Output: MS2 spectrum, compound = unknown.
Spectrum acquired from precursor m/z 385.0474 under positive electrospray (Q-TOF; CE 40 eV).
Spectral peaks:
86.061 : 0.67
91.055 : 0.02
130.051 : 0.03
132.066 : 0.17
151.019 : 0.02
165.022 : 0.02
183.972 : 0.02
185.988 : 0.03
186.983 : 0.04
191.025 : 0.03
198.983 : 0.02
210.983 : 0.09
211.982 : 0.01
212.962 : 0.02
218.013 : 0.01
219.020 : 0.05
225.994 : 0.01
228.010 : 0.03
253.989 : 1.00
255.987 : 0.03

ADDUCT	[M+H]+
FORMULA	C15H14Cl2N4O4
SMILES	O=C(O)C1CN(C(=O)Nc2ccn(-c3ccc(Cl)cc3Cl)n2)CCO1
